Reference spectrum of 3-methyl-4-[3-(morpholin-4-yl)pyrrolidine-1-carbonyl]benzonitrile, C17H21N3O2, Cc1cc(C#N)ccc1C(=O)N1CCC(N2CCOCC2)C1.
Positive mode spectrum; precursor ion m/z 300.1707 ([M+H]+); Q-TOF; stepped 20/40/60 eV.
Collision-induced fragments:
strong (>30%): 116.0501 [C8H6N+] 144.0456 [C9H6NO+] 213.1031 [C13H13N2O+] 300.1717 [C17H22N3O2+]
medium (5-30%): 89.0393 [C7H5+] 272.1401 [C15H18N3O2+]
Collision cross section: 172.7
